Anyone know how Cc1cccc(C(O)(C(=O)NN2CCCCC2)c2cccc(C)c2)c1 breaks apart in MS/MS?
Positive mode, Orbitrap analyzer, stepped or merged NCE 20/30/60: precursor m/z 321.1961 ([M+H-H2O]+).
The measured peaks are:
55.054 (12, C4H7+), 82.065 (11, C5H8N+), 84.081 (77, C5H10N+), 99.092 (45, C5H11N2+), 165.070 (29, C13H9+), 180.093 (47, C14H12+), 194.096 (21, C14H12N+), 195.117 (50, C15H15+), 208.112 (15, C15H14N+), 236.107 (15, C16H14NO+), 237.115 (28, C16H15NO+), 321.197 (100, C21H25N2O+)
